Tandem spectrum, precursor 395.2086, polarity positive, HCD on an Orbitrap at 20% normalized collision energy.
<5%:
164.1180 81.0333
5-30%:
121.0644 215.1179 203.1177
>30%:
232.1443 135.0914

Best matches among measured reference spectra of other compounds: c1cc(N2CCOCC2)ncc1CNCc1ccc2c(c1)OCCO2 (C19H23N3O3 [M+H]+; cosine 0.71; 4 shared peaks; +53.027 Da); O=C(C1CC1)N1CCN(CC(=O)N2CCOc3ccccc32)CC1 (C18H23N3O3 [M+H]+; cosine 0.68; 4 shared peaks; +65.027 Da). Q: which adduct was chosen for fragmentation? [M+H]+. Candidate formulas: C19H33ClF2N2S (-2.0 ppm), C22H26N4O3 (+2.1 ppm), C16H28F2N4O5 (-3.7 ppm); 38 CHNOPSFCl formulas within 5 ppm. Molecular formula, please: C22H26N4O3. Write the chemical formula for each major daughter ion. 232.1443 C13H18N3O+, 215.1179 C13H15N2O+, 203.1177 C12H15N2O+, 164.1180 C9H14N3+, 135.0914 C8H11N2+, 121.0644 C8H9O+. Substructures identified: methoxy; urea; benzene ring; furan; pyrazole. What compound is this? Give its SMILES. c12c(c(CN(Cc3ccco3)C(=O)NCc3ccc(OC)cc3)nn1C)CCC2.
